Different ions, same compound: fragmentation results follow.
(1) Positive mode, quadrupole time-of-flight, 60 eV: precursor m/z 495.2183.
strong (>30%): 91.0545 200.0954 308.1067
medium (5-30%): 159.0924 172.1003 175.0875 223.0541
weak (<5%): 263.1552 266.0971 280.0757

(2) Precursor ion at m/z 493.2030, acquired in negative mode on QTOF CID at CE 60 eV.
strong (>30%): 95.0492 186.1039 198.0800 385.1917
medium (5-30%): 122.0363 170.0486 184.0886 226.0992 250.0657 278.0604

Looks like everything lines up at 494.2110 from 495.2183 as [M+H]+, 494.2103 from 493.2030 as [M-H]- neutral.
Question: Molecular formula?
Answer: C25H30N6O3S
Question: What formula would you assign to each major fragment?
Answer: from the [M+H]+ precursor, 308.1067 C14H18N3O3S+, 172.1003 C11H12N2+, 159.0924 C10H11N2+, 91.0545 C7H7+
Question: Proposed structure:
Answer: CCn1c(CCC(=O)Nc2cc(C)nn2Cc2ccccc2)nc2cc(S(=O)(=O)N(C)C)ccc21
